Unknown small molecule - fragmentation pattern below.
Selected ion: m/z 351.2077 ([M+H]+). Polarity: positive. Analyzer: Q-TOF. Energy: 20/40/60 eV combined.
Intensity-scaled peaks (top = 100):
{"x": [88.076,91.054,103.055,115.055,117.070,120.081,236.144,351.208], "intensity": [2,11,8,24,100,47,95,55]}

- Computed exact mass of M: 350.1994
- List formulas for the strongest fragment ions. 236.144 C17H18N+; 120.081 C8H10N+; 117.070 C9H9+; 115.055 C9H7+; 91.054 C7H7+
- The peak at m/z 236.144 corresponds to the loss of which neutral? C5H9NO2
- Which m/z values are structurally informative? 120.081 = phenylalanine immonium, 91.054 = benzyl/tropylium
- What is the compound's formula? C22H26N2O2
- Which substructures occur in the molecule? amide, secondary amine, benzene ring, morpholine
- Structural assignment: O=C(C(Cc1ccccc1)NC1Cc2ccccc2C1)N1CCOCC1
- Identify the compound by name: 2-[(2,3-dihydro-1H-inden-2-yl)amino]-1-(morpholin-4-yl)-3-phenylpropan-1-one
